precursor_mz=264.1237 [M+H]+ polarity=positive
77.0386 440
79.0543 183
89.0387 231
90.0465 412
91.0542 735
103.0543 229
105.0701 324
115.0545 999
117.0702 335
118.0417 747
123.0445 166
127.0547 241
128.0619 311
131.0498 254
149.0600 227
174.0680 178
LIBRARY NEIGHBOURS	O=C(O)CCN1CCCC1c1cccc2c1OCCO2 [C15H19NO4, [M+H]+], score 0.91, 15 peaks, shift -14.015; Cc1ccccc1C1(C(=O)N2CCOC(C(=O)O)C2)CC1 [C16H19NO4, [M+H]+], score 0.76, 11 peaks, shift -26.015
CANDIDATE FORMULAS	C11H18FNO5 (-1.8 ppm), C14H17NO4 (+2.5 ppm), C14H18ClN3 (-9.5 ppm); 15 CHNOPSFCl formulas within 10 ppm
FORMULA	C14H17NO4
FRAGMENTS	118.0417 C8H6O+; 115.0545 C9H7+; 91.0542 C7H7+; 90.0465 C7H6+; 77.0386 C6H5+
DIAGNOSTIC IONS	91.0542 = benzyl/tropylium; 77.0386 = phenyl
GROUPS	carboxylic acid; tertiary amine; benzene ring; pyrrolidine
NAME	2-[2-(2,3-dihydro-1,4-benzodioxin-5-yl)pyrrolidin-1-yl]acetic acid
SMILES	O=C(O)CN1CCCC1c1cccc2c1OCCO2
INSTRUMENT	Bruker timsTOF Pro 2
COLLISION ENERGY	60 eV
CCS	154.6
